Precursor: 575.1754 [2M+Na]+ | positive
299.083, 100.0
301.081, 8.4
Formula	C14H16N2O2S
Precursor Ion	C28H32N4NaO4S2+
Instrument	Bruker timsTOF Pro 2
Collision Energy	stepped 20/40/60 eV
Ccs	228.6
